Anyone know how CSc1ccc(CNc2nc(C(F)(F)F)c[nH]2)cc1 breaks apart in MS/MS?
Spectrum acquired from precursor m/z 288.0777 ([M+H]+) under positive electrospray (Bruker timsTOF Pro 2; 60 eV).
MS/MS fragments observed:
77.040 / 0.02 "C6H5+", 78.047 / 0.13, 91.054 / 0.02 "C7H7+", 121.011 / 0.47 "C7H5S+", 122.019 / 1.00, 137.042 / 0.38 "C8H9S+"
Collision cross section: 162.0
